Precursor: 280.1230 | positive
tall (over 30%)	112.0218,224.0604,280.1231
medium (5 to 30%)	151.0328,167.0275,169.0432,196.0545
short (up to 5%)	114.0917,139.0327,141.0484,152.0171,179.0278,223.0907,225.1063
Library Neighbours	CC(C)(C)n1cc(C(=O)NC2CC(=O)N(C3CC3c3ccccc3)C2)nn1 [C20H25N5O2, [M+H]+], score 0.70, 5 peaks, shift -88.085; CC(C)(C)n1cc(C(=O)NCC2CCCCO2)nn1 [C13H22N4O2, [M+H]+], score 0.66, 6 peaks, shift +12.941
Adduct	[M+H]+
Neutral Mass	279.1154
Formula	C12H17N5OS
Neutral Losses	C4H8 (butene) to 224.0604
Smiles	Cc1csc(CNC(=O)c2cn(C(C)(C)C)nn2)n1
Instrument	Bruker timsTOF Pro 2
Collision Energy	20 eV
Ccs	169.5
